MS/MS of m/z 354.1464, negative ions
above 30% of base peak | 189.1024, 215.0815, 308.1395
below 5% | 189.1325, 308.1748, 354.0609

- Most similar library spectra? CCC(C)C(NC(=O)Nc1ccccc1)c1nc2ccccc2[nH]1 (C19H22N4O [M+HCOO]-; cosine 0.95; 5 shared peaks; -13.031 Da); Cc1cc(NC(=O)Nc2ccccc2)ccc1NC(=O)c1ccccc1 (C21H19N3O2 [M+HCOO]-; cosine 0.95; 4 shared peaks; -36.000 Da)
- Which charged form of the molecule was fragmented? [M+HCOO]-
- Which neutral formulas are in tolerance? C11H19N9S (-0.7 ppm), C18H19N3O2 (+1.5 ppm), C16H24NO3P (-3.8 ppm); 15 CHNOPSFCl formulas within 5 ppm
- Determine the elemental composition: C18H19N3O2
- Neutral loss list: CH2O2 (formic acid from the adduct) to 308.1395
- Proposed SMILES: Cc1c(NC(=O)Nc2ccccc2)cccc1NC(=O)C1CC1
- Instrument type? Orbitrap ID-X
- Collision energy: 15% (normalized)
